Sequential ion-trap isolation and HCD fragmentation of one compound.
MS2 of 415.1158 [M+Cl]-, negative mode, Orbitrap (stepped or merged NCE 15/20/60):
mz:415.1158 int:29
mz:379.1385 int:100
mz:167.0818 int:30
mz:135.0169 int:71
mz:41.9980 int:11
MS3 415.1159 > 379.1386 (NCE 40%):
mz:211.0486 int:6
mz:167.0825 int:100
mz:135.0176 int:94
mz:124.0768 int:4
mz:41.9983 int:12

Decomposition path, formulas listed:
C18H19ClF3N4O2- -(ClH)-> C18H18F3N4O2-
Elemental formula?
C18H19F3N4O2
Q: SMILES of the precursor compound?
c1(C(=O)NC2(C(=O)NC)CCCC2)cccc(-n2nccc2C(F)(F)F)c1
